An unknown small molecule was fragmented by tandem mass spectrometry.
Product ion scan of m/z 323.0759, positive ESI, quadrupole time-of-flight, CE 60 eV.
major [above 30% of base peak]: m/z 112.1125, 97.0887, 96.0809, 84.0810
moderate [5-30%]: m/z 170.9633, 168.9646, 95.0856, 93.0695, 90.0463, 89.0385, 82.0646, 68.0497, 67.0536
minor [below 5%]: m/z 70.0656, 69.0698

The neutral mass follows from [M+H-H2O]+ as 323.0759 + 17.0033 = 340.0792 Da.
Elemental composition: C15H21BrN2O2, +1.6 ppm, RDBE 6.
What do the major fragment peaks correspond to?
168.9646 C7H6Br+, loss of C8H14N2O
112.1125 C7H14N+, loss of C8H6BrNO
97.0887 C6H11N+, loss of C9H9BrNO
96.0809 C6H10N+, loss of C9H10BrNO
95.0856 C7H11+, loss of C8H9BrN2O
90.0463 C7H6+, loss of C8H14BrN2O
89.0385 C7H5+, loss of C8H15BrN2O
84.0810 C5H10N+, loss of C10H10BrNO
82.0646 C5H8N+, loss of C10H12BrNO
Interpreted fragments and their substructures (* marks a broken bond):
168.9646 *Cc1ccc(Br)cc1
112.1125 *N1CCCC1C(*)(C)C
90.0463 *Cc1ccc(*)cc1
89.0385 *Cc1ccc(*)cc1
Result: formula C15H21BrN2O2, SMILES CC(C)(O)C1CCCN1C(=O)NCc1ccc(Br)cc1
